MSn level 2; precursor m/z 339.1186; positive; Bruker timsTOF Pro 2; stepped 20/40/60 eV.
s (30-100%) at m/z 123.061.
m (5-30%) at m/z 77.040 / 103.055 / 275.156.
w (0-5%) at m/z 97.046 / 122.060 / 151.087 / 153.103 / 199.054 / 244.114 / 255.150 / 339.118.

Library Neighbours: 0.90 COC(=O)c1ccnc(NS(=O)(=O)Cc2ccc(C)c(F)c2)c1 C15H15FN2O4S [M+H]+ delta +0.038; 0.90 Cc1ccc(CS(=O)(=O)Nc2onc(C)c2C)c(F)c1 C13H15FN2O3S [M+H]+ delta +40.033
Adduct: [M+H]+
Formula: C16H19FN2O3S
Precursor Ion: C16H20FN2O3S+
Rdbe: 8
Smiles: COc1cccc(CN(C)S(=O)(=O)Cc2ccc(C)cc2F)n1
Name: 1-(2-fluoro-4-methylphenyl)-N-[(6-methoxypyridin-2-yl)methyl]-N-methylmethanesulfonamide
